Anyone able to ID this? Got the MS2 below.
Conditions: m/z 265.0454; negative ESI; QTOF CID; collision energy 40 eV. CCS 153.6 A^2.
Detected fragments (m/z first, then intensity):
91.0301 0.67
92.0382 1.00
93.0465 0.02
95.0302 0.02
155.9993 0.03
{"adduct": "[M-H]-", "formula": "C12H11FN2O2S", "groups": "sulfonamide, benzene ring, pyridine, aryl fluoride", "smiles": "O=S(=O)(Cc1ccc(F)cc1)Nc1cccnc1"}
